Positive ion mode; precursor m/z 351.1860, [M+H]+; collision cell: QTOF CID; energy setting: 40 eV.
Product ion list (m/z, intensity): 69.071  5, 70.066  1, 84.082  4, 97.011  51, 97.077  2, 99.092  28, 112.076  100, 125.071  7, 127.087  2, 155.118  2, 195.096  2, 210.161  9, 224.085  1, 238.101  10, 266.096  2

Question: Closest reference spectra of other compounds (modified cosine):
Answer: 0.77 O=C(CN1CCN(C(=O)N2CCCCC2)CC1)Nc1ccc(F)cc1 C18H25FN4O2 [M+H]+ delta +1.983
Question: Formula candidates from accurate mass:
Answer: C17H26N4O2S (+3.1 ppm), C14H24F2N4O4 (+6.2 ppm), C19H27ClN2O2 (+7.5 ppm); 42 CHNOPSFCl formulas within 10 ppm
Question: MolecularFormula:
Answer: C17H26N4O2S
Question: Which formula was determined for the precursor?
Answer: C17H27N4O2S+
Question: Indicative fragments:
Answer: 84.082 = tetrahydropyridinium (piperidine type)
Question: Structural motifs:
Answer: amide; tertiary amine; urea; piperidine; piperazine; thiophene
Question: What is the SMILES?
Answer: C1CN(C(=O)N2CCCCC2)CCN1CC(=O)NCc1cccs1
